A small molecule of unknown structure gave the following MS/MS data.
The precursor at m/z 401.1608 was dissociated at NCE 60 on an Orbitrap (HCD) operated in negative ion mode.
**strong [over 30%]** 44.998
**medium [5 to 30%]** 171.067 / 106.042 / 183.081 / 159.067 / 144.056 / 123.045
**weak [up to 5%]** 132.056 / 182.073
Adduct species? [M+HCOO]-. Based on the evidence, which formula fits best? C22H20N4O. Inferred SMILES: Nc1ccc2ncnc(NCCc3ccc(Oc4ccccc4)cc3)c2c1.
